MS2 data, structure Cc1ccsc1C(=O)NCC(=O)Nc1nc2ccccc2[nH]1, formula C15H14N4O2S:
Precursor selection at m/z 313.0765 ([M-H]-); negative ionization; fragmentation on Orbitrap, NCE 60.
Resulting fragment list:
strong (>30%): 132.0559
medium (5-30%): 136.0218 180.0115
weak (<5%): 97.0111 109.0110 120.9984
